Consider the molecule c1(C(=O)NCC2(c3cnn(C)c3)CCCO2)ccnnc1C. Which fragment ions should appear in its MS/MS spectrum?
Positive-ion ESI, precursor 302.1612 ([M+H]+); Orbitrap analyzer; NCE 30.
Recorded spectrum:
strong (>30%): 165.102 138.066 220.108 302.161 153.102 135.092 151.086
medium (5-30%): 150.066 95.060 121.040 215.093 123.055 164.118 147.092
